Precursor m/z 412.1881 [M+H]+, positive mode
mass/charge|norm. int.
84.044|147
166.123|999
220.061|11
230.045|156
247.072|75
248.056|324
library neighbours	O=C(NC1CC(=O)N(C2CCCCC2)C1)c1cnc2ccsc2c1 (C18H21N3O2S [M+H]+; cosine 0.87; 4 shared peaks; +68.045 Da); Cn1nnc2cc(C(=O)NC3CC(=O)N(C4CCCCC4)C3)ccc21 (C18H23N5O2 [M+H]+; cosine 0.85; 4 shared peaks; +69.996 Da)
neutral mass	411.1794
formula	C22H25N3O5
fragments	247.072 C12H11N2O4+; 230.045 C12H8NO4+; 166.123 C10H16NO+; 84.044 C4H6NO+
name	N-(1-cyclohexyl-5-oxopyrrolidin-3-yl)-5-(2,3-dihydro-1,4-benzodioxin-6-yl)-1,3-oxazole-4-carboxamide
smiles	O=C(NC1CC(=O)N(C2CCCCC2)C1)c1ncoc1-c1ccc2c(c1)OCCO2
instrument	Orbitrap ID-X
collision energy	NCE 30
